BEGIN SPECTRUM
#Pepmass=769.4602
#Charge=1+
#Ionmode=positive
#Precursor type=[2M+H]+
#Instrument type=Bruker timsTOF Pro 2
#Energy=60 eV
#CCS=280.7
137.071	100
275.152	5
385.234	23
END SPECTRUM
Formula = C20H28N6O2
Fragments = 385.234 C20H29N6O2+, 137.071 C7H9N2O+
Groups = amide, pyrrolidine, imidazole, pyrazole
Smiles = n1c(CC)c(C(=O)N2CC(CNC(=O)C3CC3)C(c3cncn3C)C2)cn1C
